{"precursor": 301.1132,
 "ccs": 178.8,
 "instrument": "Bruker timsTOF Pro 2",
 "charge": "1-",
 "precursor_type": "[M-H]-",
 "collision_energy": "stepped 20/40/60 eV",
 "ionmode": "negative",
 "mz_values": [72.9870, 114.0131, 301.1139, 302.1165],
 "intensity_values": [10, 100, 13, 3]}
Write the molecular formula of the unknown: C15H18N4OS
Label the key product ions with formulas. 114.0131 C3H4N3S-
Q: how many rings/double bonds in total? 9
Tentative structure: c1(NC(=O)NC(Cc2ccccc2)C2CC2)nnc(C)s1
